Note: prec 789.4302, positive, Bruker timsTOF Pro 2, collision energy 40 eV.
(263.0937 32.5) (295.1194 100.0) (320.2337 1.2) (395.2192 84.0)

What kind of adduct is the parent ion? [2M+H]+
State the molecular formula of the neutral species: C21H26N6O2
SMILES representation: COc1ccc(CN2CCN(C)CC2)cc1NC(=O)c1ccnc2c1ncn2C
